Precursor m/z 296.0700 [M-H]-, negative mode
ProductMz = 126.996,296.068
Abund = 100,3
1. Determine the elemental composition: C14H16ClNO4
2. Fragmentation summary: 126.996 C6H4ClO-
3. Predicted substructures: carboxylic acid, amide, benzene ring, pyrrolidine, aryl chloride
4. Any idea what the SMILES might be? CC1(C(=O)O)CCCN1C(=O)COc1ccc(Cl)cc1
5. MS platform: Bruker timsTOF Pro 2
6. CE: 20 eV
7. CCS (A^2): 168.1
